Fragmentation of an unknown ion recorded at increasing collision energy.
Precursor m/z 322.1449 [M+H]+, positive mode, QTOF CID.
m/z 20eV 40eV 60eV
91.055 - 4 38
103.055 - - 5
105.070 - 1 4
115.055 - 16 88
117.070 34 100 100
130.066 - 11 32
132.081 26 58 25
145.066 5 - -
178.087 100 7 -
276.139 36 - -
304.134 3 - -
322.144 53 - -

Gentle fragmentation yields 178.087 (C10H12NO2+) as the main ion, while stronger fragmentation makes 117.070 (C9H9+) the main ion.
1. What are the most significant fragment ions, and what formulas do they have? 276.139 C19H18NO+, 178.087 C10H12NO2+, 132.081 C9H10N+, 130.066 C9H8N+, 117.070 C9H9+, 115.055 C9H7+, 91.055 C7H7+
2. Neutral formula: C20H19NO3
3. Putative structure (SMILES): O=C(O)C1CN(C(=O)C2Cc3ccccc3C2)Cc2ccccc21
